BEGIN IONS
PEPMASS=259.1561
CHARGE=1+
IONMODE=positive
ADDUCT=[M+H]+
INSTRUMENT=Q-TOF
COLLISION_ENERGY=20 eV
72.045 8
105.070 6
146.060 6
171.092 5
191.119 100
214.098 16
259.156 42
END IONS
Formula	C14H18N4O
Smiles	CN(C)C(=O)NCc1cccc(Cn2ccnc2)c1
